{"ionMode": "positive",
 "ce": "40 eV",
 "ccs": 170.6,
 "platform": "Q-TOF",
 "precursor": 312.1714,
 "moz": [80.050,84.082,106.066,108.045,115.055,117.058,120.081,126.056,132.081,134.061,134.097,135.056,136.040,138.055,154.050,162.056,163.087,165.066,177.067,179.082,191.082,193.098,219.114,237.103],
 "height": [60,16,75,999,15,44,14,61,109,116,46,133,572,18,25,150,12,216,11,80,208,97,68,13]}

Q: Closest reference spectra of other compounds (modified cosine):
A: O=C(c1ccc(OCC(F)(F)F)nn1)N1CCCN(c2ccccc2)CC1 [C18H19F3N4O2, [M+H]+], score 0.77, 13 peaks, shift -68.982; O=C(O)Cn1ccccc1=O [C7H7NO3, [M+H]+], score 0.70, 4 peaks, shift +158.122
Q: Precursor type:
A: [M+H]+
Q: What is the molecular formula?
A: C18H21N3O2
Q: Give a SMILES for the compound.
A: Cc1cc(O)nc(C(=O)N2CCCN(c3ccccc3)CC2)c1
